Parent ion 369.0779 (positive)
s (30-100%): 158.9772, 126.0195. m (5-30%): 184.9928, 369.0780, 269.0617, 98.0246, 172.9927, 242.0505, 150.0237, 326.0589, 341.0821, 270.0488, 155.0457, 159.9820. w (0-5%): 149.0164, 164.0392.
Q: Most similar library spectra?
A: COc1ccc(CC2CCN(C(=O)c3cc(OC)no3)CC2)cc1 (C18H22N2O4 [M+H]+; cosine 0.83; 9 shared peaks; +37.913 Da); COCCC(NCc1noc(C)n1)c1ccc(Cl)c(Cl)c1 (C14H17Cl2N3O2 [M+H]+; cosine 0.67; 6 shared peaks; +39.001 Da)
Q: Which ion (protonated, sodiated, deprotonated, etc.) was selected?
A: [M+H]+
Q: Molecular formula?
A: C17H18Cl2N2O3
Q: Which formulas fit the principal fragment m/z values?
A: 184.9928 C9H7Cl2+; 172.9927 C8H7Cl2+; 158.9772 C7H5Cl2+; 126.0195 C5H4NO3+; 98.0246 C4H4NO2+
Q: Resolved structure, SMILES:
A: c1(OC)cc(C(=O)N2CCC(Cc3cc(Cl)ccc3Cl)CC2)on1
Q: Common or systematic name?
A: 4-[(2,5-dichlorophenyl)methyl]-1-(3-methoxy-1,2-oxazole-5-carbonyl)piperidine
Q: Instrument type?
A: Bruker timsTOF Pro 2
Q: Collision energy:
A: 40 eV
Q: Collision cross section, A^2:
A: 189.6
